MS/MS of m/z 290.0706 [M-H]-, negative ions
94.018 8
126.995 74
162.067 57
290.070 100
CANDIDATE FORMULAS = C14H14ClN3O2 (+1.5 ppm), C8H15F2NO8 (+4.5 ppm), C20H9N3 (-6.1 ppm), C7H11ClFN9O (+6.7 ppm), C15H17NOS2 (+9.3 ppm); 46 CHNOPSFCl formulas within 10 ppm
FORMULA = C14H14ClN3O2
PRECURSOR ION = C14H13ClN3O2-
RDBE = 9
SMILES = O=C(c1cn[nH]c1)N1CCC(Oc2cccc(Cl)c2)C1
INSTRUMENT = Bruker timsTOF Pro 2
COLLISION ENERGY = stepped 20/40/60 eV
CCS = 176.2
